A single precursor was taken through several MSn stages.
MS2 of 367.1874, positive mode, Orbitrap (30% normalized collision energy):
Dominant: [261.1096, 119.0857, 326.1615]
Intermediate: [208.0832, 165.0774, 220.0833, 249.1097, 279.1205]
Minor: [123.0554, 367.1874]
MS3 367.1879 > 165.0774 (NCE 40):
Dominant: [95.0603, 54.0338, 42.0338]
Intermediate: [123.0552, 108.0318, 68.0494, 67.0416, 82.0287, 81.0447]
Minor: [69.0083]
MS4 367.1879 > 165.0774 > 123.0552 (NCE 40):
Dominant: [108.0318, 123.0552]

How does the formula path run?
C19H23N6O2+ -(C12H14N2O)-> C7H9N4O+ -(CH2N2)-> C6H7N2O+
{"adduct": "[M]+", "formula": "C19H23N6O2+", "smiles": "CC1=NNC2=[N+](C1C)C1C(=O)N(Cc3cc(C)ccc3C)C(=O)N(C)C1=N2"}
